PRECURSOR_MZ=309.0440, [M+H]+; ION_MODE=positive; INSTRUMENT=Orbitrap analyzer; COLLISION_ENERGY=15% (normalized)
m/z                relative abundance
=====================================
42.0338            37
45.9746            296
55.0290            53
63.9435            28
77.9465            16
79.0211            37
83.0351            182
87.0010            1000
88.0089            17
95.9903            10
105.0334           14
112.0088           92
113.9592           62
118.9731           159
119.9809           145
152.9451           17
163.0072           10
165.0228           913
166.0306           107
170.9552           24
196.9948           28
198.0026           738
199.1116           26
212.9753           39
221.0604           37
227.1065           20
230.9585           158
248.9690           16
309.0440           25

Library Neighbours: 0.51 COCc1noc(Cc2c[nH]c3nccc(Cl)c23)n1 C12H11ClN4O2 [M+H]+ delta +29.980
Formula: C8H8N10S2
Precursor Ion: C8H9N10S2+
Fragments: 112.0088 C4H4N2S+, 83.0351 C2H3N4+
Name: 3,6-bis[(1-methyl-1H-tetraazol-5-yl)sulfanyl]pyridazine
Smiles: Cn1nnnc1Sc1ccc(Sc2nnnn2C)nn1
